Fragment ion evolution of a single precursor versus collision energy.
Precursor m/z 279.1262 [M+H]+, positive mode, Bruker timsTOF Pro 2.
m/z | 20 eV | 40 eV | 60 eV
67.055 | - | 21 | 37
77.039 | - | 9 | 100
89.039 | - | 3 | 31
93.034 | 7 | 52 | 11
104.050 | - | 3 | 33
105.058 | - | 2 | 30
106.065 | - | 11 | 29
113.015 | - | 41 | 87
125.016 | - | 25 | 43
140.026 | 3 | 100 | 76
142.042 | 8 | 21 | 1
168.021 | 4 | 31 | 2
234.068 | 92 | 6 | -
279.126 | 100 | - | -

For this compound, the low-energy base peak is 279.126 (C15H20ClN2O+) and the high-energy base peak is 77.039 (C6H5+).
Q: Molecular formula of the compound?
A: C15H19ClN2O
Q: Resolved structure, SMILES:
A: C(c1cc(NC(=O)C2CC=CC2)ccc1Cl)N(C)C
